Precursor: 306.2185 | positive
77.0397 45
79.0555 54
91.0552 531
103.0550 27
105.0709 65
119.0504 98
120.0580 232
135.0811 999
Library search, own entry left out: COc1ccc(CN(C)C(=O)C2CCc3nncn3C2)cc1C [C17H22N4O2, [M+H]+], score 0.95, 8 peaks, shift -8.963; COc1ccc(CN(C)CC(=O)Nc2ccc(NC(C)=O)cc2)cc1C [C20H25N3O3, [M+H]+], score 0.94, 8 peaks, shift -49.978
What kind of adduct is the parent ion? [M+H]+
Formula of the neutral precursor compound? C17H27N3O2
Looking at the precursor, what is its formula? C17H28N3O2+
Signature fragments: 91.0552 = benzyl/tropylium; 77.0397 = phenyl
Deduced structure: COc1ccc(CNC(=O)N2CCC(CN(C)C)C2)cc1C
Can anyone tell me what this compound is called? 3-[(dimethylamino)methyl]-N-[(4-methoxy-3-methylphenyl)methyl]pyrrolidine-1-carboxamide
Which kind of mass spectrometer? Bruker timsTOF Pro 2
Collision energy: 60 eV
Collision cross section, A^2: 171.3
